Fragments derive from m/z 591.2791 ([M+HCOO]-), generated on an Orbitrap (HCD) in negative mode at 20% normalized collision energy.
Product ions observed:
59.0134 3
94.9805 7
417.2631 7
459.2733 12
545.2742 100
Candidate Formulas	C24H47ClO11 (+0.4 ppm), C25H51ClO6S2 (-1.2 ppm), C21H48Cl2N8S2 (-2.1 ppm), C29H43ClN4O2S (+2.5 ppm), C30H42O9 (-3.6 ppm); 142 CHNOPSFCl formulas within 5 ppm
Formula	C30H42O9
Precursor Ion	C31H43O11-
Neutral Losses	CH2O2 (formic acid from the adduct) to 545.2742
Diagnostic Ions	59.0134 = acetate or sugar cross-ring ion
Class	Prenol lipids / Triterpenoids
Smiles	CC(=O)OC1CC(OC(C)=O)C2(C)C(CC(O)C3(C)C2CCC2(C)C(C4=CC(=O)OC4O)CC4OC423)C1(C)C
